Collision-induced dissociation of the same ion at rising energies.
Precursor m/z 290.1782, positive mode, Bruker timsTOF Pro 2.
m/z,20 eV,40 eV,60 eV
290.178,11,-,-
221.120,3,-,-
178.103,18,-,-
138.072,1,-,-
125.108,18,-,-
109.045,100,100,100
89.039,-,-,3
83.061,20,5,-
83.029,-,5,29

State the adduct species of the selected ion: [M+H]+. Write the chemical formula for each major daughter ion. 178.103 C11H13FN+; 109.045 C7H6F+. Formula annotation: C15H20FN5. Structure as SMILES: c1(CN(Cc2nnnn2CCC)C2CC2)ccc(F)cc1.
